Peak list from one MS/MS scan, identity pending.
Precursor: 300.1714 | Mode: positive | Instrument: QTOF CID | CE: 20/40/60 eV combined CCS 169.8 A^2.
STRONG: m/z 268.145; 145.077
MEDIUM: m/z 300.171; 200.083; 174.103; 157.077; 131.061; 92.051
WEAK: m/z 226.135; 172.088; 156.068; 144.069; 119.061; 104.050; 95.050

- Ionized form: [M+H]+
- What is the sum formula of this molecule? C17H21N3O2
- What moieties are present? amide, methoxy, benzene ring, imidazole
- Elucidated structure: COC1(CC(=O)N2CC(c3nc4ccccc4[nH]3)C2)CCC1
